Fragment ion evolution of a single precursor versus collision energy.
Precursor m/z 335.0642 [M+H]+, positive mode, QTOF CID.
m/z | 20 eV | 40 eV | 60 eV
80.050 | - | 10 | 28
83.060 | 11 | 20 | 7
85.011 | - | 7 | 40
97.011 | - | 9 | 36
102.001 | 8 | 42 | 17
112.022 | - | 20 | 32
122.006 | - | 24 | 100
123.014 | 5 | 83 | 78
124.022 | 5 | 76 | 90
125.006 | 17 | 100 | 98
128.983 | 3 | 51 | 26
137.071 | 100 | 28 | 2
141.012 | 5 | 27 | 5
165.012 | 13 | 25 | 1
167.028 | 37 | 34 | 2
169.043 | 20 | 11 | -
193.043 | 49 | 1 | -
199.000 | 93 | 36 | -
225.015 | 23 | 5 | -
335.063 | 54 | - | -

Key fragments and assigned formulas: 225.015 C9H9N2OS2+; 199.000 C7H7N2OS2+; 169.043 C7H9N2OS+; 167.028 C7H7N2OS+; 165.012 C7H5N2OS+; 141.012 C5H5N2OS+; 137.071 C7H9N2O+; 97.011 C5H5S+. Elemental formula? C14H14N4O2S2. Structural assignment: Cc1ccsc1-c1nnc(SC(C)c2nc(C3CC3)no2)o1.
